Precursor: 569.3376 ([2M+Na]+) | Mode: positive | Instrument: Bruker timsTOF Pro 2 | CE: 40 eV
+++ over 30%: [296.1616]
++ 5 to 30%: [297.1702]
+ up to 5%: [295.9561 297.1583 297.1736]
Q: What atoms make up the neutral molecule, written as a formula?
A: C17H23NO2
